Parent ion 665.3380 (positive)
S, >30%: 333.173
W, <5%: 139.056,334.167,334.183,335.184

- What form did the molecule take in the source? [2M+H]+
- Composition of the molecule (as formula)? C17H21FN4O2
- Give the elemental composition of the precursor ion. C34H43F2N8O4+
- Instrument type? Bruker timsTOF Pro 2
- Energy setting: 20 eV
